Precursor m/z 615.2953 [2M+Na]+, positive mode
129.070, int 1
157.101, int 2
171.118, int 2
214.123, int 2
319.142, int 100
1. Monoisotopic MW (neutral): 296.1525
2. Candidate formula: C18H20N2O2
3. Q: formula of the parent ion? C36H40N4NaO4+
4. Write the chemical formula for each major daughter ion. 319.142 C18H20N2NaO2+
5. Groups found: amide, benzene ring, pyrrolidine
6. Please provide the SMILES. Cc1cc(C(=O)N2CC(c3ccccc3)C3CCCC32)no1
7. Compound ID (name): 5-methyl-3-{3-phenyl-octahydrocyclopenta[b]pyrrole-1-carbonyl}-1,2-oxazole
8. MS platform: Bruker timsTOF Pro 2
9. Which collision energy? 20/40/60 eV combined
10. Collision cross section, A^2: 261.6
